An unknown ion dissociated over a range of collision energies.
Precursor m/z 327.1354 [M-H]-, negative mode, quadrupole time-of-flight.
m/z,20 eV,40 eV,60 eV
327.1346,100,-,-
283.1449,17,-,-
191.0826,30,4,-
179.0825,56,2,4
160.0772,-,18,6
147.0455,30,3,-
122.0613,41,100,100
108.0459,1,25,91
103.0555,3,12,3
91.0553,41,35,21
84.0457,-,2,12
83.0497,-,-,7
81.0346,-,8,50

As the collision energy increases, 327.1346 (C18H19N2O4-) gives way to 122.0613 (C7H8NO-) as the dominant ion.
FORMULA: C18H20N2O4
NAME: 2-[1-(2-cyclopropyl-4-methyl-1,3-oxazol-5-yl)-N-methylformamido]-3-phenylpropanoic acid
SMILES: Cc1nc(C2CC2)oc1C(=O)N(C)C(Cc1ccccc1)C(=O)O
